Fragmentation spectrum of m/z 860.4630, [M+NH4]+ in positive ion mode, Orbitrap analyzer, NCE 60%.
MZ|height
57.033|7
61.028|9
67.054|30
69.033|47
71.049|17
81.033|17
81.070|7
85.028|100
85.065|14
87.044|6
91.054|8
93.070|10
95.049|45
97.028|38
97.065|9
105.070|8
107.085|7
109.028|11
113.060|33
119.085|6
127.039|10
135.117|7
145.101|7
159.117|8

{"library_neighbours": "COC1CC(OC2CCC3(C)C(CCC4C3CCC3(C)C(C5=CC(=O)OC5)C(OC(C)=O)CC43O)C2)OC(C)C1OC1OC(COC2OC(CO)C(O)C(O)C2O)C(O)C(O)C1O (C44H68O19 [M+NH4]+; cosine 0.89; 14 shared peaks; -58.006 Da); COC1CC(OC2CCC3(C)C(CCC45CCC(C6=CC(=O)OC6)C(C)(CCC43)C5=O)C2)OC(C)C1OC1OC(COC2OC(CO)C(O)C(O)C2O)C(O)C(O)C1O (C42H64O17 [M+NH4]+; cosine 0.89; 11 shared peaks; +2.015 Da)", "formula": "C42H66O17", "fragments": "113.060 C6H9O2+; 97.028 C5H5O2+; 95.049 C6H7O+; 85.028 C4H5O2+; 81.033 C5H5O+; 71.049 C4H7O+; 69.033 C4H5O+; 67.054 C5H7+", "class": "Steroid lactones", "np_class": "Terpenoids > Steroids", "groups": "lactone, alcohol, methoxy, glycoside, steroid-type tetracycle", "smiles": "COC1CC(OC2CCC3(C)C(CCC4C3CCC3(C)C(C5=CC(=O)OC5)CCC43O)C2)OC(C)C1OC1OC(COC2OC(CO)C(O)C(O)C2O)C(O)C(O)C1O", "name": "Echujin"}
